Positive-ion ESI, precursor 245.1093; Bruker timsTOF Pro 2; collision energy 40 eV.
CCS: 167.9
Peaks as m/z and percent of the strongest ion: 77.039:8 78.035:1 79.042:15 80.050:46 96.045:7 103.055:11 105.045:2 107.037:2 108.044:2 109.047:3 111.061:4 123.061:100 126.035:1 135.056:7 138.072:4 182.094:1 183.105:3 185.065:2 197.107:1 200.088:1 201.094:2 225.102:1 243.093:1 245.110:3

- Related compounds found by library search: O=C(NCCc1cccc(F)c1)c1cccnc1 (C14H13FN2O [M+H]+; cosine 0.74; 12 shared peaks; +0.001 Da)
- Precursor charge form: [M+H]+
- Molecular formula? C14H13FN2O
- Key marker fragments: 109.047 = fluorobenzyl
- SMILES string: c1cc(C(=O)NCc2ccc(F)c(C)c2)ccn1
- Name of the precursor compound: N-[(4-fluoro-3-methylphenyl)methyl]pyridine-4-carboxamide
